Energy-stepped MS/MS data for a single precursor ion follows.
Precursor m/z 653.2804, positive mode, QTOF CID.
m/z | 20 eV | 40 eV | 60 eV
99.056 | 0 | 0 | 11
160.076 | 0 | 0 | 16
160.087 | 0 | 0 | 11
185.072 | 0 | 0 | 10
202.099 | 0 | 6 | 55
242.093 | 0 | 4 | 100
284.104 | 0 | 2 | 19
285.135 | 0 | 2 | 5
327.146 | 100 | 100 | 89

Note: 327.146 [C17H19N4O3+] is the top peak at low CE, replaced by 242.093 [C13H12N3O2+] once the energy is high.
Q: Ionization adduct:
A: [2M+H]+
Q: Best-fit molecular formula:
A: C17H18N4O3
Q: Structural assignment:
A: CN1CC(c2nc(C3CC(=O)N(c4ccccc4)C3)no2)CC1=O
